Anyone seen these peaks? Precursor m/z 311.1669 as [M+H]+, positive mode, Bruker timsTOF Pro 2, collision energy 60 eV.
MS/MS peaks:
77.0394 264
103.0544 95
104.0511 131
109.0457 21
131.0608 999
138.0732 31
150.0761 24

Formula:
C18H19FN4
Connectivity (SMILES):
c1cc2cn[nH]c2cc1CN1CCNCC1c1cccc(F)c1
